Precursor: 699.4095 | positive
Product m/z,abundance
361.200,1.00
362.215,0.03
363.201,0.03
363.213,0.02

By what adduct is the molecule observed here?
[2M+Na]+
Chemical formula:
C20H26N4O
Which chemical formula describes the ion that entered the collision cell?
C40H52N8NaO2+
Instrument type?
Bruker timsTOF Pro 2
CE:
60 eV
Collision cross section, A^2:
266.8
